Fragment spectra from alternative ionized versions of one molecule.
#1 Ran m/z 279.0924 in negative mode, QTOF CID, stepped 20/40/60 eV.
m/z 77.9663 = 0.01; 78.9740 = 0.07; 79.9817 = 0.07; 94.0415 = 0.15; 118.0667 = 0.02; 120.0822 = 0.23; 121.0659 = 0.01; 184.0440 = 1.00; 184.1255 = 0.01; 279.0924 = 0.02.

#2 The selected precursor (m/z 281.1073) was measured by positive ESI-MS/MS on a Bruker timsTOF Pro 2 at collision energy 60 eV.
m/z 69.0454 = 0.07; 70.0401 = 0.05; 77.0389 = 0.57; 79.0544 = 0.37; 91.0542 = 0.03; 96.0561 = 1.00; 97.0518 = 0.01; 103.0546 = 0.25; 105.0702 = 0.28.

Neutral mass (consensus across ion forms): 280.0997 from 279.0924 as [M-H]-, 280.1000 from 281.1073 as [M+H]+
FORMULA	C12H16N4O2S
FRAGMENTS	from the [M-H]- precursor, 184.0440 C8H10NO2S-, 94.0415 C4H4N3-, 79.9817 H2NO2S-, 78.9740 HNO2S-
SMILES	Cc1ccc(S(=O)(=O)NC(C)c2nc[nH]n2)cc1C
